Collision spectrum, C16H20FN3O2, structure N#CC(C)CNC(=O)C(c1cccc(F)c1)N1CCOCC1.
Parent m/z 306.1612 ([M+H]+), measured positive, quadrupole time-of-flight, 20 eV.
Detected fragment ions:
strong (>30%): 152.0824 [C7H10N3O+] 306.1622 [C16H21FN3O2+] 264.1151 [C13H15FN3O2+] 84.0563
medium (5-30%): 181.0668 246.1046 [C13H13FN3O+]
weak (<5%): 110.0355 134.0721 126.1030 [C6H12N3+] 194.1294
Ion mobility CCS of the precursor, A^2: 167.0
